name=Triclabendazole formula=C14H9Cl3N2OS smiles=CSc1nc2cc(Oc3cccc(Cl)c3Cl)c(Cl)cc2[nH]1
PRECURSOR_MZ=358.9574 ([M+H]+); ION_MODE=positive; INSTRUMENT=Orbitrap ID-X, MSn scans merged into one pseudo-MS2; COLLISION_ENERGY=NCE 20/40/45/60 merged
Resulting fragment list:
msms <- data.frame(mz = c(163.032, 165.021, 170.978, 189.010, 196.993, 198.001, 198.973, 211.032, 239.027, 242.024, 250.990, 273.996, 276.993, 308.965, 343.933, 358.957),
  intensity = c(10, 34, 9, 8, 7, 29, 29, 13, 15, 40, 11, 100, 14, 7, 43, 96),
  assignment = c("C8H7N2S+", NA, "C6H4ClN2S+", NA, "C8H6ClN2S+", NA, "C7H4ClN2OS+", NA, NA, "C13H7ClN2O+", NA, "C13H7ClN2OS+", "C13H7Cl2N2O+", "C13H7Cl2N2OS+", "C13H7Cl3N2OS+", "C14H10Cl3N2OS+"))
